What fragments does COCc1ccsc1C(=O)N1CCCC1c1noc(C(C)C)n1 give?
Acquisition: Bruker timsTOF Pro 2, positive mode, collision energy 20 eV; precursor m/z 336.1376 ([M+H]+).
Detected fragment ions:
strong (>30%): 304.113
medium (5-30%): 155.017 165.012
weak (<5%): 125.006 234.070
CCS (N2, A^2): 176.7
